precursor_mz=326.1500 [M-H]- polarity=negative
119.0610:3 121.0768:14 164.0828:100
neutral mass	327.1583
formula	C18H21N3O3
smiles	CC(CNC(=O)c1cnn2c1CCCC2)(C(=O)O)c1ccccc1
instrument	Bruker timsTOF Pro 2
collision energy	40 eV
ccs	265.9
